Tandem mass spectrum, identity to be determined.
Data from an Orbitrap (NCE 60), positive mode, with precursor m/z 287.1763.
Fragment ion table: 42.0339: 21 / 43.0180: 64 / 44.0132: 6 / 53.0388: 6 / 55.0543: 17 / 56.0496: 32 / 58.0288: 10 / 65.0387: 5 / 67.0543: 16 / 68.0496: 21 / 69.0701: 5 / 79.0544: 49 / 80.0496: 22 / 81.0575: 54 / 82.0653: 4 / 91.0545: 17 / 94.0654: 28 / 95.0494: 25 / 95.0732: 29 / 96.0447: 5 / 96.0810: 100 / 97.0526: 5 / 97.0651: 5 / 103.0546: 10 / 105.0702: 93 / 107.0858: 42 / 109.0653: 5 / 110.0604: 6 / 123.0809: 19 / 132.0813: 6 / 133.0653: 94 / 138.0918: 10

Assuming [M+H]+, what neutral mass results? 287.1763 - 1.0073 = 286.1690 Da.
The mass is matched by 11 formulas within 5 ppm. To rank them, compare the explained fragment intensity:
C17H22N2O2 +3.1 ppm, 100%
C14H23FN2O3 -0.9 ppm, 87%
C10H22N8S +0.7 ppm, 69%
C17H22N2O2 (+3.1 ppm, RDBE 8) gives the best fit to the product ions.
Going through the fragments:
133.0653 C9H9O+, loss of C8H14N2O
107.0858 C8H11+, loss of C9H12N2O2
105.0702 C8H9+, loss of C9H14N2O2
96.0810 C6H10N+, loss of C11H13NO2
95.0732 C6H9N+, loss of C11H14NO2
95.0494 C6H7O+, loss of C11H16N2O
94.0654 C6H8N+, loss of C11H15NO2
81.0575 C5H7N+, loss of C12H16NO2
56.0496 C3H6N+, loss of C14H17NO2
The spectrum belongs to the C17H22N2O2 compound CCC(NC(=O)c1ccc(C)cc1C)c1c(C)noc1C.
Stereoisomers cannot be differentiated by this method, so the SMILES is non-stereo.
